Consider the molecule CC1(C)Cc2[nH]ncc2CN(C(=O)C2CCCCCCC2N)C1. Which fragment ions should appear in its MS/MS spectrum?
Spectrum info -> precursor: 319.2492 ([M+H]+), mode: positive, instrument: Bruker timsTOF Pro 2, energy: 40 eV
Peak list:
Dominant, over 30%	149.108 [C9H13N2+]; 166.135 [C9H16N3+]
Intermediate, 5 to 30%	95.062 [C5H7N2+]; 109.102 [C8H13+]; 137.108 [C8H13N2+]; 154.124 [C9H16NO+]
Minor, up to 5%	91.055 [C7H7+]; 123.093 [C7H11N2+]; 137.097 [C9H13O+]; 302.223 [C18H28N3O+]
CCS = 178.6
